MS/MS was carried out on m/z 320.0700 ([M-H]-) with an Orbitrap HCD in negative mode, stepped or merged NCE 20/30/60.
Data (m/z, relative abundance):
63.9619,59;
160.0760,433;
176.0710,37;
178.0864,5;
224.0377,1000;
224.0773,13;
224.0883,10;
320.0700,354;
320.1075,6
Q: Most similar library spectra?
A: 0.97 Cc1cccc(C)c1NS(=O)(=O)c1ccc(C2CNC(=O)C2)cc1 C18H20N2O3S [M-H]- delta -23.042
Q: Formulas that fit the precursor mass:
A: C8H18Cl2FN5O3 (+0.6 ppm), C14H15N3O4S (-3.3 ppm), C8H20ClN3O6S (+3.6 ppm), C12H9F2N7O2 (-4.1 ppm); 33 CHNOPSFCl formulas within 5 ppm
Q: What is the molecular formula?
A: C14H15N3O4S
Q: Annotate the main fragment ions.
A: 224.0377 C10H10NO3S-, 160.0760 C10H10NO-, 63.9619 O2S-
Q: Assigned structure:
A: Cc1cc(NS(=O)(=O)c2ccc(N3CCCC3=O)cc2)no1
